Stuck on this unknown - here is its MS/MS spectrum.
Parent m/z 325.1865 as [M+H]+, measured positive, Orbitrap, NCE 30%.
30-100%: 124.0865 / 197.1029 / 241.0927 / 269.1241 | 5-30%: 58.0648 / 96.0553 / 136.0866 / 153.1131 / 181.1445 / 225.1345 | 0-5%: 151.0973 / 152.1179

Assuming [M+H]+, what neutral mass results? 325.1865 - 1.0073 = 324.1792 Da.
Formula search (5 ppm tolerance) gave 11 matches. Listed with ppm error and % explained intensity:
C15H32O3S2 -0.2 ppm, 65%
C13H26F2N4OS -1.0 ppm, 67%
C15H24N4O4 -1.6 ppm, 100%
C15H30ClFN2S -3.1 ppm, 41%
For C15H24N4O4, m/z 197.1029 corresponds to C8H13N4O2+; C13H26F2N4OS offers no such fragment.
Since C15H24N4O4 explains more fragment intensity than any rival, it was chosen (-1.6 ppm, RDBE 6).
Reading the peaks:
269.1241 C11H17N4O4+, loss of butene (C4H8)
241.0927 C9H13N4O4+, loss of C6H12
197.1029 C8H13N4O2+, loss of C7H12O2
124.0865 C6H10N3+, loss of C9H15NO4
96.0553 C4H6N3+, loss of C11H19NO4
Each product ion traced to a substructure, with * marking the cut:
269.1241 *OC(=O)N1Cc2c(N)nn(C(=O)OCC)c2C1(C)C
241.0927 *OC(=O)N1Cc2c(N)nn(C(=O)O*)c2C1(C)C
Chemotaxonomic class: Pyrrolopyrazoles
Spectrum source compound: N1(C(=O)OC(C)(C)C)Cc2c(N)nn(C(=O)OCC)c2C1(C)C, C15H24N4O4.
